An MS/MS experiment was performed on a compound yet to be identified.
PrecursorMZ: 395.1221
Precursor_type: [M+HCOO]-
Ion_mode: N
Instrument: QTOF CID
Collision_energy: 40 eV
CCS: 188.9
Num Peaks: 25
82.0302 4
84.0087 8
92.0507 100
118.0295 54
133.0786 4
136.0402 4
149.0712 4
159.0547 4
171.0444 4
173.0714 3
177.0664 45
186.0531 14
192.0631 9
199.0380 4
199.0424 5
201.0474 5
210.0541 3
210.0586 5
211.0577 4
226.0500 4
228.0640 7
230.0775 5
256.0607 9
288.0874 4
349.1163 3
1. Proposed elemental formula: C18H17F3N2O2
2. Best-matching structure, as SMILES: O=C(Cc1cccnc1)N1CC(O)CC1c1cccc(C(F)(F)F)c1
